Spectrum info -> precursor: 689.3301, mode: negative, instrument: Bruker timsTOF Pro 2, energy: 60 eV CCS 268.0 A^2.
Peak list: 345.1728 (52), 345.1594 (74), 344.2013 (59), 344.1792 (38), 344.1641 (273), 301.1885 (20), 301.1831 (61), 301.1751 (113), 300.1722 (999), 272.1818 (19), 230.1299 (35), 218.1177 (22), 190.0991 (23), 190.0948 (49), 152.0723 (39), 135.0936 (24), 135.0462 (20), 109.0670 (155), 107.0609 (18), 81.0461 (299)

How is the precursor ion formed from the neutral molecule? [2M-H]-. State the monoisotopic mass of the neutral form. 345.1689. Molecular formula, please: C18H23N3O4. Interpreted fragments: 300.1722 C17H22N3O2-, 109.0670 C7H9O-, 81.0461 C4H5N2-. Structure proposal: Cc1c(C(=O)O)cnn1C1CCN(C(=O)c2occc2C(C)C)CC1.
